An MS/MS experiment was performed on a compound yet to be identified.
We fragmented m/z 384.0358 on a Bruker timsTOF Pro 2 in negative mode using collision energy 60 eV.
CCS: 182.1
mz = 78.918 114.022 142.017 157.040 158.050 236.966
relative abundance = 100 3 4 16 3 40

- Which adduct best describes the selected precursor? [M-H]-
- What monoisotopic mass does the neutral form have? 385.0426
- Give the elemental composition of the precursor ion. C18H15BrN3O2-
- Propose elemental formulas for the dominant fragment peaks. 236.966 C9H6BrN2O-, 158.050 C9H6N2O-, 157.040 C9H5N2O-, 142.017 C8H2N2O-, 78.918 Br-
- What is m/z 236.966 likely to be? C9H6BrN2O-
- The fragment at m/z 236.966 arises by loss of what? C9H9NO
- Any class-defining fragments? 78.918 = bromide
- What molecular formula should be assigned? C18H16BrN3O2
- What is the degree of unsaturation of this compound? 12
- Functional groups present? amide; benzene ring; pyrimidine; aryl bromide
- Identify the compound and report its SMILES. O=C(Cc1nc2ccc(Br)cc2c(=O)[nH]1)NCCc1ccccc1
